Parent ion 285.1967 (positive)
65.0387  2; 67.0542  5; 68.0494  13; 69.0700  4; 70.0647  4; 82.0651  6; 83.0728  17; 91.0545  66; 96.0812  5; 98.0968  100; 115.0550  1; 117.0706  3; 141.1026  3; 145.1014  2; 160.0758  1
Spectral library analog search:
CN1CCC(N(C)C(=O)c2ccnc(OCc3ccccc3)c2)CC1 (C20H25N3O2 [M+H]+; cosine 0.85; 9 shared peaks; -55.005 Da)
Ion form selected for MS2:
[M+H-H2O]+
Which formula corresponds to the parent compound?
C18H26N2O2
What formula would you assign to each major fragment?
98.0968 C6H12N+, 96.0812 C6H10N+, 91.0545 C7H7+, 83.0728 C5H9N+, 82.0651 C5H8N+, 70.0647 C4H8N+, 68.0494 C4H6N+, 67.0542 C5H7+
Q: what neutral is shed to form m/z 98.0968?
C12H13NO
Which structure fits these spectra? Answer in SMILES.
CN(CC(O)C1CC1)C(=O)NCC1(c2ccccc2)CCC1
Which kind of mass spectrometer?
Bruker timsTOF Pro 2
Collision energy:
40 eV
CCS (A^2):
168.3
